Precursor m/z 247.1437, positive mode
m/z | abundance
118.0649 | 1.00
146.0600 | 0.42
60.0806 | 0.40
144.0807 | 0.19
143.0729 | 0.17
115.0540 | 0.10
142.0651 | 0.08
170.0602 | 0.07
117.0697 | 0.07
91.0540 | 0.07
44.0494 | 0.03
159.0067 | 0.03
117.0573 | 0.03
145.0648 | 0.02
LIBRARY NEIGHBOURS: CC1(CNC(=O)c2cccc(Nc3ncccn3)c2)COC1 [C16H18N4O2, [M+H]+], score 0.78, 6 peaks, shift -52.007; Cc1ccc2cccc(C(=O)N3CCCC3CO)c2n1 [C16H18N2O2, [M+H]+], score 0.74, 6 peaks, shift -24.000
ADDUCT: [M]+
FORMULA: C14H19N2O2+
FRAGMENTS: 144.0807 C10H10N+, 118.0649 C8H8N+, 60.0806 C3H10N+
CLASS: Carboxylic acids and derivatives / Amino acids, peptides, and analogues
GROUPS: carboxylic acid; quaternary ammonium; benzene ring; indole
SMILES: C[N+](C)(C)C(Cc1c[nH]c2ccccc12)C(=O)O
NAME: Hypaphorine
MAIN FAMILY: Fabaceae
INSTRUMENT: Orbitrap ID-X
COLLISION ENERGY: NCE 60
